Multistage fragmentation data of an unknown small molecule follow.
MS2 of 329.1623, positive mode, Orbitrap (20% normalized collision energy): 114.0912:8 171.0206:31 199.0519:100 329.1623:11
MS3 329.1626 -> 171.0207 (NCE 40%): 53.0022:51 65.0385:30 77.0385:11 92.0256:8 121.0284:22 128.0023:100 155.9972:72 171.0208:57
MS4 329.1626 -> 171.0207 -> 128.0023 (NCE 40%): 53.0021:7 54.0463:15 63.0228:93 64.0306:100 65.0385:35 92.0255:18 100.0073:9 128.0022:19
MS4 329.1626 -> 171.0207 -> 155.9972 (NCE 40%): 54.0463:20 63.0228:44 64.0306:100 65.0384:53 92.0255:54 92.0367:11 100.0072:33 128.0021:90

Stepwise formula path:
C16H26ClN2O3+ -(C8H18N2O)-> C8H8ClO2+ -(C2H3O)-> C6H5ClO+
C16H26ClN2O3+ -(C8H18N2O)-> C8H8ClO2+ -(CH3)-> C7H5ClO2+
{"adduct": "[M+H]+", "formula": "C16H25ClN2O3", "smiles": "CCOc1c(Cl)cc(CNCCN2CCOCC2)cc1OC"}
